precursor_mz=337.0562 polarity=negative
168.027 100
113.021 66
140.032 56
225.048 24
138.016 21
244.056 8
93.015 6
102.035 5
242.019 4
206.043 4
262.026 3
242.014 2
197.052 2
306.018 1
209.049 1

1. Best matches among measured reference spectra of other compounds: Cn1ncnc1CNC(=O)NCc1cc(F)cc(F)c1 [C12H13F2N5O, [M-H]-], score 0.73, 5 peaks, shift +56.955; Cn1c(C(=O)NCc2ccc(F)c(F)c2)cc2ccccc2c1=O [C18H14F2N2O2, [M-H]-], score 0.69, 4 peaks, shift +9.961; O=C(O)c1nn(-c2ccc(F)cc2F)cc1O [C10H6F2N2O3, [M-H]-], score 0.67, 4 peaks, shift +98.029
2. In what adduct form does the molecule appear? [M-H]-
3. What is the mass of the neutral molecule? 338.0634
4. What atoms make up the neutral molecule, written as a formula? C16H13ClF2N2O2
5. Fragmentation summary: 168.027 C8H4F2NO-; 140.032 C7H4F2N-; 113.021 C6H3F2-
6. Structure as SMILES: CNC(=O)C(NC(=O)c1ccccc1Cl)c1ccc(F)c(F)c1
7. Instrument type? Bruker timsTOF Pro 2
8. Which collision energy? 40 eV
9. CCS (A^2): 174.6
